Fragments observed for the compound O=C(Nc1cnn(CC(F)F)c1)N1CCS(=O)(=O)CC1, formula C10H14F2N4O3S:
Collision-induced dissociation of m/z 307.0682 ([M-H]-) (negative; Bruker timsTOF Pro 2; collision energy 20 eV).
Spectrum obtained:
(307.070, 15)(C10H13F2N4O3S-) (243.106, 7)(C10H13F2N4O-) (215.075, 13)(C8H9F2N4O-) (189.060, 6)(C6H7F2N4O-) (172.033, 14)(C6H4F2N3O-) (152.027, 3)(C6H3FN3O-) (146.054, 3)(C5H6F2N3-) (134.028, 100)(C4H8NO2S-) (108.021, 4)
